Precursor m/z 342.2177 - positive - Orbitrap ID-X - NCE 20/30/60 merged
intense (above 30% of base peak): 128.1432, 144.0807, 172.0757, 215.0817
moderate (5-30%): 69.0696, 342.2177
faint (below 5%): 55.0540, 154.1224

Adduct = [M+H]+
Formula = C20H27N3O2
Smiles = CC(C)C1CCCN(C(=O)NCc2cc3ccccc3n(C)c2=O)C1
